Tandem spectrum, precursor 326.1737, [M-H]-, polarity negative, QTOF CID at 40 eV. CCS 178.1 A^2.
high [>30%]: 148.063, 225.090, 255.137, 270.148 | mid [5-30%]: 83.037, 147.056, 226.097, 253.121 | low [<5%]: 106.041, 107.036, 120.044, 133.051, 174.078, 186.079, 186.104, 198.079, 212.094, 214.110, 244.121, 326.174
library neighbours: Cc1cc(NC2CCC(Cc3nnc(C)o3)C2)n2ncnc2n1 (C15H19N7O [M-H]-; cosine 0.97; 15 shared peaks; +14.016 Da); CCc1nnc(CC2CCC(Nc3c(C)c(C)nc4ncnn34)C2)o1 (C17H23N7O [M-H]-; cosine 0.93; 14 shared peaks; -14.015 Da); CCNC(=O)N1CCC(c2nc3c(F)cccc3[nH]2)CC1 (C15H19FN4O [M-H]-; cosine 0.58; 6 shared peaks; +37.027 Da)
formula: C16H21N7O
rdbe: 10
smiles: c1(NC2CCC(Cc3nnc(CC)o3)C2)cc(C)nc2ncnn12
